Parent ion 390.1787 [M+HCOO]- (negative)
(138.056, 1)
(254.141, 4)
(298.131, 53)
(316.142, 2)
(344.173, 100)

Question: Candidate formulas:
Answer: C16H31Cl2F2N (+1.0 ppm), C17H23N5O3 (+1.2 ppm), C15H22F3N5O (+8.3 ppm); 36 CHNOPSFCl formulas within 10 ppm
Question: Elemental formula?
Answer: C17H23N5O3
Question: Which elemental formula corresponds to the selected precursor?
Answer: C18H24N5O5-
Question: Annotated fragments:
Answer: 344.173 C17H22N5O3-; 298.131 C15H16N5O2-; 254.141 C14H16N5-
Question: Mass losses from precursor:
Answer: CH2O2 (formic acid from the adduct) to 344.173
Question: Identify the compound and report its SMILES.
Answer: CCOC(=O)CNC(=O)C1CCN(c2ccnc3c2cnn3C)CC1
Question: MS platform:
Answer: Bruker timsTOF Pro 2
Question: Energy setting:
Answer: 20 eV
Question: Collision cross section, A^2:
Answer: 200.0
